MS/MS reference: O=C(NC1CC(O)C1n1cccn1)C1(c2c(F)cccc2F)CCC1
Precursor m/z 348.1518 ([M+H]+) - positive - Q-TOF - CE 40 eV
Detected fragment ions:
LOW ABUNDANCE (<5%): [69.045 / 147.061]
LESS ABUNDANT (5-30%): [139.036]
ABUNDANT (>30%): [127.036 / 167.067]
Ion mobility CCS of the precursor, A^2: 172.1
